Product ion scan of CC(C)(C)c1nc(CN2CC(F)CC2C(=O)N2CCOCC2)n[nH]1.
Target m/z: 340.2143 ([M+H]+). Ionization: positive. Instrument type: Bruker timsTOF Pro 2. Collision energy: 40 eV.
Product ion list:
strong (>30%): 138.103 [C7H12N3+] 205.145 [C11H17N4+]
medium (5-30%): 225.151 [C11H18FN4+]
weak (<5%): 84.081 [C5H10N+] 88.056 [C4H7FN+] 100.076 [C5H10NO+]
